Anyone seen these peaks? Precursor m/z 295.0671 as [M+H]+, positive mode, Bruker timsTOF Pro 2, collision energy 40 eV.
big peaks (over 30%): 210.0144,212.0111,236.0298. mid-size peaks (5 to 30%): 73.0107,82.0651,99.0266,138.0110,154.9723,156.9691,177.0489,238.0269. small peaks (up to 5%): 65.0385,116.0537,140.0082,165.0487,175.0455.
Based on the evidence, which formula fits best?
C14H15ClN2OS
Functional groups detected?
amide; benzene ring; thiazole; aryl chloride
What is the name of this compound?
N-{1-[2-(4-chlorophenyl)-4-methyl-1,3-thiazol-5-yl]ethyl}acetamide
Structure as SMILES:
CC(=O)NC(C)c1sc(-c2ccc(Cl)cc2)nc1C
